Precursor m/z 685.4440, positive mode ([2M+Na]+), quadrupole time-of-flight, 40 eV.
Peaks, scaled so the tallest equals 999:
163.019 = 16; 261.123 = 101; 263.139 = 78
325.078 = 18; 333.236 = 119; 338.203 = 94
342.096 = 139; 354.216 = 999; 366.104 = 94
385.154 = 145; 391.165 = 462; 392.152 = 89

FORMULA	C19H29N3O2
RDBE	7
GROUPS	amide, pyrrolidine
SMILES	Cc1cn(C)c(CC(=O)N2CCCC2C)c1C(=O)N1CCCC1C
